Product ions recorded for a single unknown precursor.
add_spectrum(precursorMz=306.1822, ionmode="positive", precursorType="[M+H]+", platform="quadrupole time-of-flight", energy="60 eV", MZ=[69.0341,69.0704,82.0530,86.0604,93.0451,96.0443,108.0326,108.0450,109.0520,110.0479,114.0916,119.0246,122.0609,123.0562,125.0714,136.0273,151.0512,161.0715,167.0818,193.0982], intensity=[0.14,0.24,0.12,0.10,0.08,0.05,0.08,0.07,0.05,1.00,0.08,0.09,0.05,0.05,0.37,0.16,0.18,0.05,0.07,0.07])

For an [M+H]+ ion, the uncharged species has mass 306.1822 - 1.0073 = 305.1749 Da.
A 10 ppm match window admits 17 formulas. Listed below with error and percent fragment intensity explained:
C9H23N9OS +1.0 ppm, 90%
C16H23N3O3 +3.2 ppm, 100%
C10H24N7O2P +6.6 ppm, 88%
C9H20FN9O2 +8.3 ppm, 90%
The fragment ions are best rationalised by C16H23N3O3 (delta +3.2 ppm, RDBE 7).
Interpreting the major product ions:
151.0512 C7H7N2O2+, loss of C9H17NO
136.0273 C6H4N2O2+, loss of C10H20NO
125.0714 C6H9N2O+, loss of C10H15NO2
110.0479 C5H6N2O+, loss of C11H18NO2
69.0704 C5H9+, loss of C11H15N3O3
ID: COc1ccc(NC(=O)CC(C)NC(=O)C2CCCC2)cn1  FORMULA: C16H23N3O3
